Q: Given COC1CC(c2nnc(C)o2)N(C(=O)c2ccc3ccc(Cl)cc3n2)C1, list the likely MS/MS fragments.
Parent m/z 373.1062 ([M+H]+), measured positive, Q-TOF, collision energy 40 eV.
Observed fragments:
# mass/charge;height
162.0114;1000
180.0218;48
190.0060;90
289.0744;60
Ion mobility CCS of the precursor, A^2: 183.6
